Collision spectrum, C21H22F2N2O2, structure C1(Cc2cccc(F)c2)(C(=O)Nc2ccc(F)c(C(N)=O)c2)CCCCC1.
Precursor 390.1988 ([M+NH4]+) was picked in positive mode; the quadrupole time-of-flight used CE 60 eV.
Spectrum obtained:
below 5%	246.093	219.105	149.077	137.027	95.086	83.029
5-30%	154.055	138.036	135.061	123.061	112.056	103.055	81.070
above 30% of base peak	109.045
CCS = 190.0
